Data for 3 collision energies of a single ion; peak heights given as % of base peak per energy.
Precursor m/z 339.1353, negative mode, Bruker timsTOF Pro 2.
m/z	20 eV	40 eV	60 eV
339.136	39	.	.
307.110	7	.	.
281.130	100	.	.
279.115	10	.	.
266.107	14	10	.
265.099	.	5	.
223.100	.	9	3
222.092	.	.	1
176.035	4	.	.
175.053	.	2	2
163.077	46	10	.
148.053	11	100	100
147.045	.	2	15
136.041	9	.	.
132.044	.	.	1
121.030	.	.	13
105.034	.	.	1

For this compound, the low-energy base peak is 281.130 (C17H17N2O2-) and the high-energy base peak is 148.053 (C9H8O2-).
Q: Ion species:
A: [M-H]-
Q: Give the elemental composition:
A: C19H20N2O4
Q: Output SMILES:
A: C=CCc1ccc(OCC(=O)Nc2cccc(C(N)=O)c2)c(OC)c1
